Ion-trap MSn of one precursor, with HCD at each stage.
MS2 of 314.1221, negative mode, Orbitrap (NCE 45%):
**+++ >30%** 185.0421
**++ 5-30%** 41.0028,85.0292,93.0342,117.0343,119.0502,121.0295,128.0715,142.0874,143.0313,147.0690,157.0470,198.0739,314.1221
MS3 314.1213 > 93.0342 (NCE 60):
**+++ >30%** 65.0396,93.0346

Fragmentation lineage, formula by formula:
C15H18F2NO4- -(C9H13F2NO3)-> C6H5O-
Question: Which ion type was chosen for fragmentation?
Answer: [M-H]-
Question: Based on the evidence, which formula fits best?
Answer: C15H19F2NO4
Question: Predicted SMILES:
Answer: O=C(O)CCCN1CCOC(c2ccc(OC(F)F)cc2)C1
